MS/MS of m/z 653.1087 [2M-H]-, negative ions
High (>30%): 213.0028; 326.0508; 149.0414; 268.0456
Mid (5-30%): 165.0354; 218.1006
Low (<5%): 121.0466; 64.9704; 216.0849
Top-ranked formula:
C14H14FNO5S
Degrees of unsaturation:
8
Annotated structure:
C=CCN(CC(=O)O)S(=O)(=O)c1oc2ccc(F)cc2c1C
Instrument:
Bruker timsTOF Pro 2
Energy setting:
40 eV
CCS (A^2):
228.7
